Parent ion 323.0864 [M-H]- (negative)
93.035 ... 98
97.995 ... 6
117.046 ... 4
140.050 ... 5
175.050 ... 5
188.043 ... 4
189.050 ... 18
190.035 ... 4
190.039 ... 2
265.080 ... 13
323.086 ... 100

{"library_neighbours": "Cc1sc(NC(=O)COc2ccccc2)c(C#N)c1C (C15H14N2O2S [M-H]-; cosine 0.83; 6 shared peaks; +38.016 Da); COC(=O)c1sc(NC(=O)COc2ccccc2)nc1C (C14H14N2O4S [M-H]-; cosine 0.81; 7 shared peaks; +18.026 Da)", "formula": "C18H16N2O2S", "precursor_ion": "C18H15N2O2S-", "fragments": "189.050 C10H9N2S-; 188.043 C10H8N2S-; 97.995 C3H2N2S-; 93.035 C6H5O-", "smiles": "c1ccccc1Cc1cnc(NC(=O)COc2ccccc2)s1", "instrument": "Bruker timsTOF Pro 2", "collision_energy": "stepped 20/40/60 eV", "ccs": "185.0"}
